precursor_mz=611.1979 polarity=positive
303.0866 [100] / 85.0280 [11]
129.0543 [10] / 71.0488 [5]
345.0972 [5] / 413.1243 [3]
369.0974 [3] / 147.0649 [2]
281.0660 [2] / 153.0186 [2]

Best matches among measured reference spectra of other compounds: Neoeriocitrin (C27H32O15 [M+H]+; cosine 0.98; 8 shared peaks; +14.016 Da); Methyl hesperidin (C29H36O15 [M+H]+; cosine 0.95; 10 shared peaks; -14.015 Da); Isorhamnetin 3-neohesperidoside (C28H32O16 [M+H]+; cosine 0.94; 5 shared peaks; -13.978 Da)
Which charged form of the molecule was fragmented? [M+H]+
Monoisotopic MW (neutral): 610.1898
Candidate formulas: C28H34O15 (+1.4 ppm), C30H34N4O6S2 (-2.2 ppm), C36H35ClN2OS2 (+4.4 ppm); 448 CHNOPSFCl formulas within 5 ppm
Assigned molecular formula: C28H34O15
Formula, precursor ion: C28H35O15+
Major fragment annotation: 413.1243 C22H21O8+; 345.0972 C18H17O7+; 303.0866 C16H15O6+; 129.0543 C6H9O3+; 85.0280 C4H5O2+; 71.0488 C4H7O+
Which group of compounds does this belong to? Flavonoids / Flavonoid glycosides
Which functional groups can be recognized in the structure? ketone; phenol; alcohol; methoxy; glycoside; benzene ring
Suggested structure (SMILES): c1c(OC2OC(CO)C(O)C(O)C2OC2OC(C)C(O)C(O)C2O)cc(O)c2c1OC(c1ccc(OC)c(O)c1)CC2=O
Exam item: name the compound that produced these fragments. Neohesperidin
Family-level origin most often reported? Rutaceae
Which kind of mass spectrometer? Orbitrap ID-X
Energy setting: 20% (normalized)
